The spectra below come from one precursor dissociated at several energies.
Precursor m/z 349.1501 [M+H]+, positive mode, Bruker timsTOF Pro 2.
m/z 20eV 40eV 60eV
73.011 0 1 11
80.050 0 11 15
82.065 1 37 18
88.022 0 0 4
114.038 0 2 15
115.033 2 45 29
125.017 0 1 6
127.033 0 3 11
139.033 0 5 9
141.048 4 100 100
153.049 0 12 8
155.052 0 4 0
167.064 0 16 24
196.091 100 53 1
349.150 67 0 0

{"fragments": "167.064 C8H11N2S+, 141.048 C6H9N2S+, 127.033 C5H7N2S+, 115.033 C4H7N2S+, 82.065 C5H8N+, 80.050 C5H6N+", "formula": "C17H21FN4OS", "smiles": "Cc1cnc(N2CCN(CCC(=O)Nc3ccccc3F)CC2)s1"}
